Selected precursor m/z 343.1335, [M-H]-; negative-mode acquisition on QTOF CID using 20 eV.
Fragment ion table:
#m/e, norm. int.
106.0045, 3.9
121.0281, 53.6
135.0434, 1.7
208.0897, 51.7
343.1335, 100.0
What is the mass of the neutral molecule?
344.1404
The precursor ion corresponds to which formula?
C18H20ClN4O-
Assign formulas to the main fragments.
208.0897 C12H15ClN-; 106.0045 C4N3O-
Formula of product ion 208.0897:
C12H15ClN-
Going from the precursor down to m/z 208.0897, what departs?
C6H5N3O
What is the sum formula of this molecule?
C18H21ClN4O
What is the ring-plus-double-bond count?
10
Does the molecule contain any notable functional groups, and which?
tertiary amine, nitrile, benzene ring, piperidine, aryl chloride
SMILES:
Cc1nc(C#N)c(NCC(c2ccccc2Cl)N2CCCCC2)o1
Name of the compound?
5-{[2-(2-chlorophenyl)-2-(piperidin-1-yl)ethyl]amino}-2-methyl-1,3-oxazole-4-carbonitrile
